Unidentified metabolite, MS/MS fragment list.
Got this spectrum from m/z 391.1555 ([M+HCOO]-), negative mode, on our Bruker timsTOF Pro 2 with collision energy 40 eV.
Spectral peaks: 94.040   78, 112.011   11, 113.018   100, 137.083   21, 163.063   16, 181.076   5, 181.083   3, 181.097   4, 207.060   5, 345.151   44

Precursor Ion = C17H23N6O3S-
Fragments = 345.151 C16H21N6OS-, 207.060 C10H11N2OS-, 163.063 C7H7N4O-, 137.083 C6H9N4-, 113.018 C4H5N2S-, 112.011 C4H4N2S-, 94.040 C4H4N3-
Formula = C16H22N6OS
Groups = amide, aniline nitrogen, piperidine, thiazole, pyrimidine
Smiles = Cc1csc(N2CCC(C(=O)NCCNc3ncccn3)CC2)n1
